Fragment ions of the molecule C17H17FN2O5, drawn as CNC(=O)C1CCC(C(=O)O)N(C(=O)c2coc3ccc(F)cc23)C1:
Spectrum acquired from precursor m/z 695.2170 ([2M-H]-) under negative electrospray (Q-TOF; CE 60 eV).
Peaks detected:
{112.0766|11, 135.0253|24, 167.0827|7, 192.0459|7, 246.0936|100, 303.1153|56, 319.1095|33}
